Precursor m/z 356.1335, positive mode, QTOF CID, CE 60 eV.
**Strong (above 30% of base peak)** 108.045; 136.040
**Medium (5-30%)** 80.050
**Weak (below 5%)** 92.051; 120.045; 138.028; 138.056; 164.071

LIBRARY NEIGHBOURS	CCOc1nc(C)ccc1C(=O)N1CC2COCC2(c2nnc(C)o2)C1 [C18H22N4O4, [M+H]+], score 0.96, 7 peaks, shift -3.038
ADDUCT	[M+H]+
CANDIDATE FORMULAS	C9H22Cl2F3N7 (-1.0 ppm), C10H22N5O7P (+1.5 ppm), C15H16F3N5O2 (+1.7 ppm), C20H19ClFN3 (+3.0 ppm), C17H19F2NO5 (+8.7 ppm); 75 CHNOPSFCl formulas within 10 ppm
FORMULA	C15H16F3N5O2
SMILES	CCOc1nc(C)ccc1C(=O)N1CCn2c(nnc2C(F)(F)F)C1
NAME	2-ethoxy-6-methyl-3-[3-(trifluoromethyl)-5H,6H,7H,8H-[1,2,4]triazolo[4,3-a]pyrazine-7-carbonyl]pyridine
